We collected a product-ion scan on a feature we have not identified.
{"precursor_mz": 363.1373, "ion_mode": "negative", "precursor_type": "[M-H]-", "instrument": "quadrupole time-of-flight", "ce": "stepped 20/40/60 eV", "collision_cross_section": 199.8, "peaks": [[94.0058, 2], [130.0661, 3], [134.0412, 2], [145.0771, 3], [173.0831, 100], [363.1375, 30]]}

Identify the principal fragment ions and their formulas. 173.0831 C9H9N4-, 145.0771 C9H9N2-. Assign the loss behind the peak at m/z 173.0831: C10H7FN2O. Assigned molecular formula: C19H17FN6O. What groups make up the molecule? benzene ring; aryl fluoride. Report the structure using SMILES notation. Cc1ccc(Cc2nnn(Cc3nc(Cc4cccc(F)c4)no3)n2)cc1. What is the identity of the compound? 2-({3-[(3-fluorophenyl)methyl]-1,2,4-oxadiazol-5-yl}methyl)-5-[(4-methylphenyl)methyl]-2H-1,2,3,4-tetrazole.
